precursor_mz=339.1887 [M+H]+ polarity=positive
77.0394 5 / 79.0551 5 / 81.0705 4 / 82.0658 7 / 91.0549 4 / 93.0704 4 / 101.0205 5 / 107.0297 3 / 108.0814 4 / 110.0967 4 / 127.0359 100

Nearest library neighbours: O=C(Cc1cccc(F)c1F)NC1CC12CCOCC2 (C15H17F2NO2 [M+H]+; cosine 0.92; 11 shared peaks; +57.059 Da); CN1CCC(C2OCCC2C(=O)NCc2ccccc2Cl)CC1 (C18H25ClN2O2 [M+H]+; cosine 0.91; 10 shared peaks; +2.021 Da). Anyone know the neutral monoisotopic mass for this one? 338.1806. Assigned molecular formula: C18H24F2N2O2. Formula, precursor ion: C18H25F2N2O2+. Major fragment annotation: 127.0359 C7H5F2+, 110.0967 C7H12N+, 107.0297 C7H4F+, 93.0704 C7H9+, 82.0658 C5H8N+, 81.0705 C6H9+. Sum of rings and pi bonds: 7. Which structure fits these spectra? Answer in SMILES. O=C(NCc1ccc(F)cc1F)C1CCOC1CC1CCNCC1. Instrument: Bruker timsTOF Pro 2. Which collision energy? 60 eV. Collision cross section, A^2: 175.6.
